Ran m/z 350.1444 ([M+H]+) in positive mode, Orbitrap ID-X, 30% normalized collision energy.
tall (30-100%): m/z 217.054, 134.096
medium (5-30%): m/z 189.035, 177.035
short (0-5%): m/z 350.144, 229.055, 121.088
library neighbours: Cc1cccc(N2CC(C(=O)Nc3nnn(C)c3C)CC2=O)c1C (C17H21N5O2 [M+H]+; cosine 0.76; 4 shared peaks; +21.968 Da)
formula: C19H19N5S
fragments: 229.055 C11H9N4S+, 217.054 C10H9N4S+, 189.035 C9H7N3S+, 177.035 C8H7N3S+, 134.096 C9H12N+
smiles: Cc1ccc(NCc2nnc(SCC#N)n2-c2ccccc2)c(C)c1
